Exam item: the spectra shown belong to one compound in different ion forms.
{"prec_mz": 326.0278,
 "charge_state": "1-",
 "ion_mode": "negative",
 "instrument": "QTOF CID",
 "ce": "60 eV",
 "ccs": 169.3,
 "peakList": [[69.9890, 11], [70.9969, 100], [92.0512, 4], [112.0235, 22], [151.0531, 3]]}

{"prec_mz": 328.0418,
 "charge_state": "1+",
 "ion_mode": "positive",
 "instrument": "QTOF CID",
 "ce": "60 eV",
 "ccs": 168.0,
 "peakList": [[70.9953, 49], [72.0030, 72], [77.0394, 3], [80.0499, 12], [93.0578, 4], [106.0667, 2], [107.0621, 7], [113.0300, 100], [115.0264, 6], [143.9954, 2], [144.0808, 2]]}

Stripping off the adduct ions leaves 327.0351 from 326.0278 as [M-H]-, 327.0345 from 328.0418 as [M+H]+.
Question: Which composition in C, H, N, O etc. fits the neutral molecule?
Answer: C12H13N3O4S2
Question: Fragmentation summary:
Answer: from the [M-H]- precursor, 112.0235 C5H6NS-, 92.0512 C6H6N-
Question: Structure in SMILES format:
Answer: Cc1nc(C)c(S(=O)(=O)Nc2cccc([N+](=O)[O-])c2C)s1
